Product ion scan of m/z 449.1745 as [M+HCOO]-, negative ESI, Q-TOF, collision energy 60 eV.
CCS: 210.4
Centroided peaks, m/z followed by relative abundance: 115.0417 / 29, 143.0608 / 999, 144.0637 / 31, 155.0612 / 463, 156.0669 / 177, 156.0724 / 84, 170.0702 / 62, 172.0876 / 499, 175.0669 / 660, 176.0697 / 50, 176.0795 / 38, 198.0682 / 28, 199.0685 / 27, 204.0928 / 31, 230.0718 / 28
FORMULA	C22H21FN6O
SMILES	Cc1nccn1-c1ccc(CNC(=O)NCc2ccc(-c3ccn[nH]3)cc2)cc1F
